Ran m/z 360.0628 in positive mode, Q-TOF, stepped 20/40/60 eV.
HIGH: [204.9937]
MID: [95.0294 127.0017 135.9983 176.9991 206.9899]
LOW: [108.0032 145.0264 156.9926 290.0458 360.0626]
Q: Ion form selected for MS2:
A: [M+H]+
Q: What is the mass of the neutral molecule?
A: 359.0551
Q: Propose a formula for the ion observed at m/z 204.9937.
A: C8H4F3OS+
Q: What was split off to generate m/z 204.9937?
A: C6H9N3O2
Q: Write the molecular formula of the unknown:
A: C14H12F3N3O3S
Q: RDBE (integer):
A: 9
Q: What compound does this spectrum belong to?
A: 3-(1,2,4-oxadiazol-3-yl)-4-{4-[(trifluoromethyl)sulfanyl]benzoyl}morpholine
Q: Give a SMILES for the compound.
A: O=C(c1ccc(SC(F)(F)F)cc1)N1CCOCC1c1ncon1
